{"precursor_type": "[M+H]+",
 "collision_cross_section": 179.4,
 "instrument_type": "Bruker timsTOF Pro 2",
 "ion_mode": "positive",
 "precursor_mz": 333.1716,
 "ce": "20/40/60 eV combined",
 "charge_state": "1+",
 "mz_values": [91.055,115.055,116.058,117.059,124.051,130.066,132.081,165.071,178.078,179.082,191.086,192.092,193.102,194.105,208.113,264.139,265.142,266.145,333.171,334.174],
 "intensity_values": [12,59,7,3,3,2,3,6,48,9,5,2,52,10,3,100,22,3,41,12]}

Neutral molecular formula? C20H20N4O. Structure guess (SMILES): C1C(c2ccccc2)c2ccccc2CN1C(=O)CCn1cncn1.
